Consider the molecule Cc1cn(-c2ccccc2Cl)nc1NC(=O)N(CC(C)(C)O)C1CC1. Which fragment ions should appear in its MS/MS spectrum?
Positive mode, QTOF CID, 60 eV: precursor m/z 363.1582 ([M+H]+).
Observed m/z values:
LARGE: m/z 112.113 [C7H14N+]	130.066	131.074	138.012	155.062	164.027	234.044 [C11H9ClN3O+]
MEDIUM: m/z 111.000 [C6H4Cl+]	128.051	165.025	170.072 [C10H8N3+]	171.080	179.001	191.038 [C10H8ClN2+]	199.075	206.049 [C10H9ClN3+]
CCS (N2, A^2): 188.2
